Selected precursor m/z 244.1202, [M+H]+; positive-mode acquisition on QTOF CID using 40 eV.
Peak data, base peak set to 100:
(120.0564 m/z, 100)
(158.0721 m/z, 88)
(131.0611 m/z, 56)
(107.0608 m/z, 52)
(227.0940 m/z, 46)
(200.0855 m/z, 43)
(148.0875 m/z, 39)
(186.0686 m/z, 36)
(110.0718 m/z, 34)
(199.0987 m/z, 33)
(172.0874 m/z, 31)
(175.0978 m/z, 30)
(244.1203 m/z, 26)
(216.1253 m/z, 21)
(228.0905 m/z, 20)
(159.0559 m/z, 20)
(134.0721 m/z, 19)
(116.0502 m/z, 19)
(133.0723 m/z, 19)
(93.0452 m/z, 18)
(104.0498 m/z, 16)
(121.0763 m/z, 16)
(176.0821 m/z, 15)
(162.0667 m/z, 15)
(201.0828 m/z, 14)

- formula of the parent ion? C12H14N5O+
- Candidate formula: C12H13N5O
- Which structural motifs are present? phenol, aniline nitrogen, pyrimidine
- Proposed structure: Cc1nc(O)c2c(n1)CN(c1ncncc1C)C2
